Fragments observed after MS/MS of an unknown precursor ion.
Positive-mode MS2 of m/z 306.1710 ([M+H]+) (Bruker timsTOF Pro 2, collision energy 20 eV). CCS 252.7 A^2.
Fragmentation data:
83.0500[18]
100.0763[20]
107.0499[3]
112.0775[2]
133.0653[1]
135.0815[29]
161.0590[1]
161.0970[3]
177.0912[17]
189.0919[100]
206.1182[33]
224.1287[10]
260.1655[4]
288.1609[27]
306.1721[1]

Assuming [M+H]+, subtracting the adduct gives 306.1710 - 1.0073 = 305.1637 Da for the neutral.
Mass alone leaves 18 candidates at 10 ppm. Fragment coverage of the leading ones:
C17H23NO4 +3.3 ppm, 99%
C11H24N5O3P +6.7 ppm, 98%
C10H20FN7O3 +8.4 ppm, 99%
Rather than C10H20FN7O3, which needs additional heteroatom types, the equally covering C17H23NO4 is selected (+3.3 ppm, RDBE 7).
Fragment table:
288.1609 C17H22NO3+, loss of water (H2O)
260.1655 C16H22NO2+, loss of formic acid (or H2O + CO) (CH2O2)
224.1287 C12H18NO3+, loss of C5H6O
206.1182 C12H16NO2+, loss of C5H8O2
189.0919 C12H13O2+, loss of C5H11NO2
177.0912 C11H13O2+, loss of C6H11NO2
135.0815 C9H11O+, loss of C8H13NO3
100.0763 C5H10NO+, loss of C12H14O3
83.0500 C5H7O+, loss of C12H17NO3
Product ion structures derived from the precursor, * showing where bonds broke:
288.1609 *C(=O)C(CNC(=O)C1CC1C)Cc1ccc(OCC)cc1
260.1655 *C(CNC(=O)C1CC1C)Cc1ccc(OCC)cc1
224.1287 *NCC(Cc1ccc(OCC)cc1)C(=O)O
189.0919 *CC(Cc1ccc(OCC)cc1)C(*)=O
Thus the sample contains 2-[(4-ethoxyphenyl)methyl]-3-[(2-methylcyclopropyl)formamido]propanoic acid (C17H23NO4), drawn as CCOc1ccc(CC(CNC(=O)C2CC2C)C(=O)O)cc1.
